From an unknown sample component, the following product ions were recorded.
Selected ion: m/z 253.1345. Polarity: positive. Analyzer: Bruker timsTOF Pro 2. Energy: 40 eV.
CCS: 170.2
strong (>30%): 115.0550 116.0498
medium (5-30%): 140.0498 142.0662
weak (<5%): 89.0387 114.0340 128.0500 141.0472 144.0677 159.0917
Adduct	[M+H-H2O]+
Formula	C16H18N2O2
Smiles	N#Cc1cccc(C2(NC(=O)CC3(O)CCC3)CC2)c1
